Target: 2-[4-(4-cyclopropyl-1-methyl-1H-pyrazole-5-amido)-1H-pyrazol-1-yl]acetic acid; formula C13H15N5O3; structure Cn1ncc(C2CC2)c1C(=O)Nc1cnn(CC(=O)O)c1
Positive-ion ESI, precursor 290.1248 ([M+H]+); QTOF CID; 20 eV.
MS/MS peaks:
strong (>30%): 290.1251 244.1197
medium (5-30%): 123.0922 121.0765 149.0713 202.0728
weak (<5%): 216.0897 190.0974 162.0666 208.0732 262.0934 135.0913
Ion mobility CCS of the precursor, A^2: 172.4
